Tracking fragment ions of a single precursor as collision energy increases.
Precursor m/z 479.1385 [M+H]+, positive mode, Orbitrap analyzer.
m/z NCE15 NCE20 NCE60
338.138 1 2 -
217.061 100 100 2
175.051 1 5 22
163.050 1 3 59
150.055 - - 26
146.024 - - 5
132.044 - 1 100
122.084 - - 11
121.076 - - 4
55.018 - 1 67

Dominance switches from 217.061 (C11H9N2O3+) to 132.044 (C8H6NO+) across the collision energy range.
Fragment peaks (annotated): 217.061 C11H9N2O3+; 175.051 C9H7N2O2+; 163.050 C8H7N2O2+; 132.044 C8H6NO+; 122.084 C7H10N2+; 55.018 C3H3O+. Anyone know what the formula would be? C24H22N4O5S. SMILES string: Cc1ccc(NC(=O)CCn2c(=O)[nH]c(=O)c3ccccc32)cc1NS(=O)(=O)c1ccccc1.
